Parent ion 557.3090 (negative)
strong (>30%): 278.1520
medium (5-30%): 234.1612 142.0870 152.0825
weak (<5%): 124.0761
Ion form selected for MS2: [2M-H]-. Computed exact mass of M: 279.1583. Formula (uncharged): C14H21N3O3. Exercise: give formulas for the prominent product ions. 278.1520 C14H20N3O3-; 234.1612 C13H20N3O-; 152.0825 C7H10N3O-; 142.0870 C7H12NO2-; 124.0761 C7H10NO-. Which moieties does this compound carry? carboxylic acid, amide, pyrazole. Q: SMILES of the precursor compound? C1CC(C(=O)O)CCC1NC(=O)CCc1ccn(C)n1. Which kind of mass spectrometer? Bruker timsTOF Pro 2. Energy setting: 60 eV. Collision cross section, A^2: 234.7.
